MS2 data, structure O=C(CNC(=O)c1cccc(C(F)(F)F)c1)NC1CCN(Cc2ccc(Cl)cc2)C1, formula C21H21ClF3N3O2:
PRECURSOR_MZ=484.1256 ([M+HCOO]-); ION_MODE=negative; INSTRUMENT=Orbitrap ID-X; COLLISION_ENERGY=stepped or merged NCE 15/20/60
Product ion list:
strong (>30%): 438.1185 [C21H20ClF3N3O2-]
medium (5-30%): 145.0267 [C7H4F3-] 162.0356 [C9H5FNO-]
weak (<5%): 182.0417 [C9H6F2NO-] 184.0373 [C9H5F3N-] 202.0479 228.0266 292.0848 [C14H15ClN3O2-]
